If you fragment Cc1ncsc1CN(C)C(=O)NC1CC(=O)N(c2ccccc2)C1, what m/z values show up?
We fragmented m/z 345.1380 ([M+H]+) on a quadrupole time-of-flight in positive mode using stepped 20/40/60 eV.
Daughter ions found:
m/z | Height
----- | -----
77.0392 | 4
85.0114 | 2
100.0223 | 9
104.0502 | 8
112.0221 | 16
115.0547 | 3
117.0584 | 11
130.0656 | 2
132.0813 | 17
160.0763 | 100
186.0700 | 15
203.0819 | 5
246.1243 | 5
345.1386 | 14
Ion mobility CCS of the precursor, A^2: 172.2
